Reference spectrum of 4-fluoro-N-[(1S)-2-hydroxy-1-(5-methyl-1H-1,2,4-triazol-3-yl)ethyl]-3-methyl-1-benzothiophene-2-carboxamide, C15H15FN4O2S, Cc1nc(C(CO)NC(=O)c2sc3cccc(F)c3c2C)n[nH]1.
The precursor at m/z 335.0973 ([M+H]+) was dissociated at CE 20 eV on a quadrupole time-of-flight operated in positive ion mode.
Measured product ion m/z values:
(125.0827 0.123) (126.0666 0.070) (193.0126 1.000) (317.0875 0.262) (335.0980 0.111)
